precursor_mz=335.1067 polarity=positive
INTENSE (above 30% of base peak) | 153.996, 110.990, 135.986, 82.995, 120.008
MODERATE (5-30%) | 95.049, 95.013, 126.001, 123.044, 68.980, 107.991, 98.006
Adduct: [M+H]+
Neutral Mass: 334.0987
Formula: C16H18N2O4S
Smiles: COc1ccc(OC(C)C)c(NC(=O)c2cc(C(N)=O)cs2)c1
Instrument: Bruker timsTOF Pro 2
Collision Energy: 60 eV
Ccs: 180.2
